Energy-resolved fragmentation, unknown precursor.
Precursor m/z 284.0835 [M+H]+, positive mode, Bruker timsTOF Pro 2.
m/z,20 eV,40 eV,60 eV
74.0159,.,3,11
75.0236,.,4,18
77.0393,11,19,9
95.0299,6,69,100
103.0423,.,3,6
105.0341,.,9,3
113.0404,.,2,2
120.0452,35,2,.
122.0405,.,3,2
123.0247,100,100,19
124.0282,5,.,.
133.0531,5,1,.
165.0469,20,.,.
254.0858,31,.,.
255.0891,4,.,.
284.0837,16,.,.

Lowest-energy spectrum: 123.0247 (C7H4FO+) on top. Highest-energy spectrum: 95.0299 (C6H4F+) on top.
Fragments	123.0247 C7H4FO+, 95.0299 C6H4F+
Formula	C15H10FN3O2
Smiles	O=C(Nc1nonc1-c1ccccc1)c1cccc(F)c1
